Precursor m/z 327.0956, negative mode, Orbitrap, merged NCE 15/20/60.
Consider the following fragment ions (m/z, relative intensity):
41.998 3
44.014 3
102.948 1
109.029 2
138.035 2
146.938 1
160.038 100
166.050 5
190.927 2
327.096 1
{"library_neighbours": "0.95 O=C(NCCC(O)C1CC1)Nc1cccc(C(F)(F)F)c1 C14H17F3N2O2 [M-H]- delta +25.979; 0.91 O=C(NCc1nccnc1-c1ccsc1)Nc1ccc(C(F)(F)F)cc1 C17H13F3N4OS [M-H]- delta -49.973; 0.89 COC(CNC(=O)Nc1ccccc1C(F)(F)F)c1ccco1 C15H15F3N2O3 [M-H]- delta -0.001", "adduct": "[M-H]-", "candidate_formulas": "C11H14F2N8S (-0.4 ppm), C14H26Cl2O2S (-0.5 ppm), C15H15F3N2O3 (-1.8 ppm); 37 CHNOPSFCl formulas within 5 ppm", "formula": "C15H15F3N2O3", "fragments": "166.050 C8H8NO3-; 160.038 C7H5F3N-; 44.014 CH2NO-", "smiles": "O=C(NCCC(O)c1ccco1)Nc1ccc(C(F)(F)F)cc1"}
